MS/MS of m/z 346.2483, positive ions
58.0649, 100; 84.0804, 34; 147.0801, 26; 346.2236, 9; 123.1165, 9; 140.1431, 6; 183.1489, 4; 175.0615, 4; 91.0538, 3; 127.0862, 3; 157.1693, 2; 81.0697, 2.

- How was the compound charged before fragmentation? [M+H]+
- Neutral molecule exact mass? 345.2416
- Best-fit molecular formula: C20H31N3O2
- Loss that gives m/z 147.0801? C10H21N3O
- Structure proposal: CC1(C)CC(NC(=O)NC2CCCOc3ccccc32)CC(C)(C)N1
- Which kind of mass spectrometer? Orbitrap ID-X
- Collision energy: 45% (normalized)
